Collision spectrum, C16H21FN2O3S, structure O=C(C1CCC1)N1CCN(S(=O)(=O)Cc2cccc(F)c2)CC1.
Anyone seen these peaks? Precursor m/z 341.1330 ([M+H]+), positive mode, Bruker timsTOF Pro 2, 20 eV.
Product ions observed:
83.0494 | 21 / 109.0452 | 73 / 167.1182 | 17 / 195.1296 | 23 / 259.0916 | 100
261.0890 | 8 / 277.1710 | 31 / 341.1338 | 57
CCS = 176.2
